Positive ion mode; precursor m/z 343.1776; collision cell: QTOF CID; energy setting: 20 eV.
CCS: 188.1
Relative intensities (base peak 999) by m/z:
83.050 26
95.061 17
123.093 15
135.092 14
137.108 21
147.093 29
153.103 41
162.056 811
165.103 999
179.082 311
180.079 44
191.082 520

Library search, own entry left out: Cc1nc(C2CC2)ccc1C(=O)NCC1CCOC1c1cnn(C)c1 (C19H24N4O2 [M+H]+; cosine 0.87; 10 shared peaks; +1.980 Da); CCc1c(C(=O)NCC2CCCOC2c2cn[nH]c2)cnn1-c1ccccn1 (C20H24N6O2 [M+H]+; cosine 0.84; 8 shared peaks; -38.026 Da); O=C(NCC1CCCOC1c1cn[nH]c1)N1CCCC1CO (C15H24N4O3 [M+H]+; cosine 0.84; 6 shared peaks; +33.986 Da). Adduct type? [M+H]+. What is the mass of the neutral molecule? 342.1692. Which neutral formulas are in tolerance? C18H22N4O3 (+3.3 ppm), C18H30O2S2 (+4.7 ppm), C17H26O7 (+7.2 ppm); 47 CHNOPSFCl formulas within 10 ppm. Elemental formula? C18H22N4O3. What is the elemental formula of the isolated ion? C18H23N4O3+. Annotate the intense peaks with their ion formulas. 191.082 C10H11N2O2+, 180.079 C8H10N3O2+, 179.082 C9H11N2O2+, 165.103 C9H13N2O+, 162.056 C9H8NO2+. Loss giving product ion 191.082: C8H12N2O. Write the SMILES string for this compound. Cn1cc(C2OCCC2CNC(=O)c2ccc(C3CC3)nc2O)cn1.
